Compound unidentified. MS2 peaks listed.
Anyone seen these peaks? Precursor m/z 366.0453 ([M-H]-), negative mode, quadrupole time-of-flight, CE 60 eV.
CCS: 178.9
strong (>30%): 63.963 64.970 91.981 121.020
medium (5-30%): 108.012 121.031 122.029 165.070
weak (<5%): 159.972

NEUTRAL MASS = 367.0524
FRAGMENTS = 165.070 C5H13N2O2S-; 122.029 C3H8NO2S-; 121.031 C4H9O2S-; 121.020 C3H7NO2S-; 108.012 C2H6NO2S-; 91.981 CH2NO2S-; 64.970 HO2S-; 63.963 O2S-
FORMULA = C13H19Cl2N3O3S
GROUPS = amide; sulfonamide; benzene ring; aryl chloride
SMILES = CCCN(CC(=O)Nc1cc(Cl)ccc1Cl)S(=O)(=O)N(C)C
